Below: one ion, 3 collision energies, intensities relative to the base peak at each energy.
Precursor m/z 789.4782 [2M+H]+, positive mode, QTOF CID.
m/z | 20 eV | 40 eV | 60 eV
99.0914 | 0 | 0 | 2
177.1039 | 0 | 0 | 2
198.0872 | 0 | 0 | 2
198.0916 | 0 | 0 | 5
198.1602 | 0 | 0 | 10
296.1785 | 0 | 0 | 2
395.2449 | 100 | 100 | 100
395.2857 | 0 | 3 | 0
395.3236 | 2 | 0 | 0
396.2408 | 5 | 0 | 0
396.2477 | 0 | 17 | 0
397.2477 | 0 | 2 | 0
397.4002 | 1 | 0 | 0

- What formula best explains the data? C23H30N4O2
- Give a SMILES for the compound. C1CCN(C(=O)CN2CCN(C(=O)Cc3c(C)nc4ccccc4c3C)CC2)C1
